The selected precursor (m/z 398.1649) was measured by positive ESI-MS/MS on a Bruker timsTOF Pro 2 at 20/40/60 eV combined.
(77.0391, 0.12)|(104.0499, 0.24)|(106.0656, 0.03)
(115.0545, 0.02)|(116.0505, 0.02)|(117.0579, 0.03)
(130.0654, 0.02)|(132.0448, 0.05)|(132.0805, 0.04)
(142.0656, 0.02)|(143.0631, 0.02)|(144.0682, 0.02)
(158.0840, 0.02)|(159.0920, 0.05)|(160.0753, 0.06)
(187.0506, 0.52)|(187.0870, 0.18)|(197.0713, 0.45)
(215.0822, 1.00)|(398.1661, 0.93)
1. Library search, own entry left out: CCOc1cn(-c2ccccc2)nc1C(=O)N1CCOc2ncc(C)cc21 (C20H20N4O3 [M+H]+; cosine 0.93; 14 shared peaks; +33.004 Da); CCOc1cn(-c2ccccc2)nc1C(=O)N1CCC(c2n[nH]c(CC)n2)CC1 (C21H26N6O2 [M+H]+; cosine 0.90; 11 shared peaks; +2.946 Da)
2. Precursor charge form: [M+H]+
3. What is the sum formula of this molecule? C20H23N5O2S
4. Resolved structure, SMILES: C(C)Oc1cn(-c2ccccc2)nc1C(=O)N1CCN(c2nc(C)cs2)CC1
